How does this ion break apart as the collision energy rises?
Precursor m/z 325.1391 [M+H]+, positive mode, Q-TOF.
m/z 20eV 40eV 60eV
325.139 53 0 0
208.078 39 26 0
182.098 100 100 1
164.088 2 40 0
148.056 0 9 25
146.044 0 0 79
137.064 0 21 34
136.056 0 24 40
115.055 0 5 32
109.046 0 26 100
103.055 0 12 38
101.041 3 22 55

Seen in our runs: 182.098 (C10H13FNO+) tops the low-energy scan, 109.046 (C7H6F+) tops the high-energy scan.
{"fragments": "208.078 C11H11FNO2+, 182.098 C10H13FNO+, 164.088 C10H11FN+, 148.056 C9H7FN+, 136.056 C8H7FN+, 109.046 C7H6F+, 101.041 C5H9S+", "formula": "C16H21FN2O2S", "smiles": "c1ccc(C2CN(C(=O)NC3CCSCC3)CCO2)cc1F"}
